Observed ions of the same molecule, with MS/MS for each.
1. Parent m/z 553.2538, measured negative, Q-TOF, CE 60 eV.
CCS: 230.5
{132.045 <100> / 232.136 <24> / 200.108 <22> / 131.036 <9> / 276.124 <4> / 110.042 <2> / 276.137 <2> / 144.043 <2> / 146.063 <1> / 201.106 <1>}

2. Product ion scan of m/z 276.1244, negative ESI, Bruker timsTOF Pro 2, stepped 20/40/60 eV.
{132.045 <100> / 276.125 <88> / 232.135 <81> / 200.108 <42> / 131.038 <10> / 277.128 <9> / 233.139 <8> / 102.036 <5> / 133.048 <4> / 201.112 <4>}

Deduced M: 277.1305 from 553.2538 as [2M-H]-; 277.1317 from 276.1244 as [M-H]-.
formula	C15H19NO4
fragments	from the [M-H]- precursor, 232.135 C14H18NO2-; 200.108 C13H14NO-; 132.045 C8H6NO-; 131.038 C8H5NO-; 102.036 C7H4N-
name	1-[2-(methoxymethyl)benzoyl]piperidine-3-carboxylic acid
smiles	COCc1ccccc1C(=O)N1CCCC(C(=O)O)C1
